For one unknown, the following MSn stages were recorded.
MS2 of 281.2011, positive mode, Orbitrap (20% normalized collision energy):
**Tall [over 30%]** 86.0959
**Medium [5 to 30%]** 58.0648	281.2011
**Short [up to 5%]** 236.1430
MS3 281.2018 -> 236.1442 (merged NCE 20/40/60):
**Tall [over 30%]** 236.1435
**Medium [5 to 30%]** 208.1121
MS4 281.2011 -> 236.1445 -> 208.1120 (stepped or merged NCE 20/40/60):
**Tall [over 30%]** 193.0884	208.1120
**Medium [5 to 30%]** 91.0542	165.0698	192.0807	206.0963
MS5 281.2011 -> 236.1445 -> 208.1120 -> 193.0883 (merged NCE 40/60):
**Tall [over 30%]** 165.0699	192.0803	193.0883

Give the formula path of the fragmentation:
C19H25N2+ -(C2H7N)-> C17H18N+ -(C2H4)-> C15H14N+ -(CH3)-> C14H11N+
{"adduct": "[M+H]+", "formula": "C19H24N2", "smiles": "c12ccccc1N(CCCN(C)C)c1ccccc1CC2", "name": "imipramine"}
